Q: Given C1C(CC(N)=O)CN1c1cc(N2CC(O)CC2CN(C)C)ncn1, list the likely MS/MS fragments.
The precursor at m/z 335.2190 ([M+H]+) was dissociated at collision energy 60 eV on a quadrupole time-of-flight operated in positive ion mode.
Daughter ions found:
BEGIN PEAKS
m=205.1092 i=100 C10H13N4O+
m=166.0983 i=66 C8H12N3O+
m=193.1092 i=62 C9H13N4O+
m=187.0988 i=31 C10H11N4+
m=135.0673 i=22 C6H7N4+
m=98.0609 i=20 C5H8NO+
m=147.0669 i=19 C7H7N4+
m=175.0983 i=15 C9H11N4+
m=148.0878 i=11 C8H10N3+
m=177.0905 i=11
m=131.0610 i=10 C8H7N2+
m=82.0662 i=10 C5H8N+
END PEAKS
Ion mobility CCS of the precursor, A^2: 186.8
